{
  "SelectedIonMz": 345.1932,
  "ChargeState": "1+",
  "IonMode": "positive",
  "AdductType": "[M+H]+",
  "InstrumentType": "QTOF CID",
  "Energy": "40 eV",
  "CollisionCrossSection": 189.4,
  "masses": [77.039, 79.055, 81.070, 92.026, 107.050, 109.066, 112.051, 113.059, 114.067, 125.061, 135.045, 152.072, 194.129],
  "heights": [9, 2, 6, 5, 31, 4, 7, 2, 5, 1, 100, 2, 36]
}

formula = C18H24N4O3
smiles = COc1cccc(C(=O)NC2CCCCC2Cc2n[nH]c(=O)n2C)c1
